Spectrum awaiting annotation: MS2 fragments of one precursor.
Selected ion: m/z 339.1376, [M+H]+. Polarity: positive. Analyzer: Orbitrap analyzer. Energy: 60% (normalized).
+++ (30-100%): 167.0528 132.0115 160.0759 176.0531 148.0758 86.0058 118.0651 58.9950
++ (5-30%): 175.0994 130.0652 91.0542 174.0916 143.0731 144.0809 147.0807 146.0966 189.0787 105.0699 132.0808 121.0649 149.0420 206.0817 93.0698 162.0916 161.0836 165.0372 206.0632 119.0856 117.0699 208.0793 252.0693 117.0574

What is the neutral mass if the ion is [M+H]+? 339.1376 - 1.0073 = 338.1303 Da.
Got 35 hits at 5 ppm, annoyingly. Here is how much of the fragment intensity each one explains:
C14H16F2N6O2 +0.1 ppm, 64%
C16H22N2O4S +0.9 ppm, 100%
C10H23N6O3PS +3.9 ppm, 77%
C16H22N2O4S is favoured by the fragmentation data (+0.9 ppm; RDBE 7).
With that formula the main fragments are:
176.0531 C10H10NS+, loss of C6H13NO4
167.0528 C9H11OS+, loss of C7H12N2O3
160.0759 C10H10NO+, loss of C6H13NO3S
148.0758 C9H10NO+, loss of C7H13NO3S
132.0115 C4H6NO2S+, loss of C12H17NO2
118.0651 C8H8N+, loss of C8H15NO4S
86.0058 C3H4NS+, loss of C13H19NO4
Spectrum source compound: COc1ccc(C2NC(C(=O)O)CS2)cc1CN1CCOCC1, C16H22N2O4S.
State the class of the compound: Carboxylic acids and derivatives / Amino acids, peptides, and analogues
